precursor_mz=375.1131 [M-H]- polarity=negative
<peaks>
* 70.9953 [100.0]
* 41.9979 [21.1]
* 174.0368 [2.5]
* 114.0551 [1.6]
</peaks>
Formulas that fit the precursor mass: C20H17ClN6 (+0.1 ppm), C17H20N4O4S (-0.4 ppm), C12H23F3N4O2S2 (-2.9 ppm), C10H23ClFN6O4P (+3.4 ppm); 65 CHNOPSFCl formulas within 5 ppm
Chemical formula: C17H20N4O4S
Product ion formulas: 41.9979 CNO-
Neutral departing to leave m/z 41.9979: C16H19N3O3S
Which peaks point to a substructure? 41.9979 = cyanate
Connectivity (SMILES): Cc1nc(-c2ccccc2)sc1C(=O)NC(CCCNC(N)=O)C(=O)O
Best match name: EiM08-03954
Instrument: Orbitrap ID-X
Collision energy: NCE 60%
